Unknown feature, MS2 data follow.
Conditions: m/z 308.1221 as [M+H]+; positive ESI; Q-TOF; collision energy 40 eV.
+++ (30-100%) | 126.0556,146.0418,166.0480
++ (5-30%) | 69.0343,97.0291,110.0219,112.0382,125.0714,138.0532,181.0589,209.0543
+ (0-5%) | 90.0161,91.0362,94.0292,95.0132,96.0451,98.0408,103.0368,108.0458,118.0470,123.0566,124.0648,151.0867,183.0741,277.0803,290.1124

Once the [M+H]+ adduct is accounted for, M = 308.1221 - 1.0073 = 307.1148 Da.
Elemental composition C12H16F3N3O3 (+1.5 ppm, RDBE 5), picked from 37 formulas within 10 ppm.
Peak-by-peak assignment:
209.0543 C7H8F3N2O2+, loss of C5H9NO
181.0589 C6H8F3N2O+, loss of C6H9NO2
166.0480 C6H7F3NO+, loss of C6H10N2O2
138.0532 C5H7F3N+, loss of C7H10N2O3
112.0382 C5H6NO2+, loss of C7H11F3N2O
110.0219 C3H3F3N+, loss of C9H14N2O3
69.0343 C4H5O+, loss of C8H12F3N3O2
Fragments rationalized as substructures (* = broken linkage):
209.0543 *C(=O)NC1CCN(CC(F)(F)F)C1=O
181.0589 *NC1CCN(CC(F)(F)F)C1=O
166.0480 *C1CCN(CC(F)(F)F)C1=O
110.0219 *CN(*)CC(F)(F)F
Annotated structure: N'1-methyl-N1-[2-oxo-1-(2,2,2-trifluoroethyl)pyrrolidin-3-yl]cyclopropane-1,1-dicarboxamide (C12H16F3N3O3), CNC(=O)C1(C(=O)NC2CCN(CC(F)(F)F)C2=O)CC1
Because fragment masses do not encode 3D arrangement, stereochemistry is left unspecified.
